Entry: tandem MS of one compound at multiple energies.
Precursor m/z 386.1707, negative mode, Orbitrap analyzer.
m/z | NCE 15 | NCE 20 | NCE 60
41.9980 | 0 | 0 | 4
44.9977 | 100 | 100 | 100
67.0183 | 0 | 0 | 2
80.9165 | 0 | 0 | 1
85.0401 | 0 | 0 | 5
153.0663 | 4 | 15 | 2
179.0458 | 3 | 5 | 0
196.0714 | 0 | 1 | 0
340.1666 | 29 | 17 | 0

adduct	[M+HCOO]-
fragments	340.1666 C19H22N3O3-, 153.0663 C7H9N2O2-
formula	C19H23N3O3
smiles	O=C(NCCNC(=O)N1CCCC1Cc1ccccc1)c1ccco1
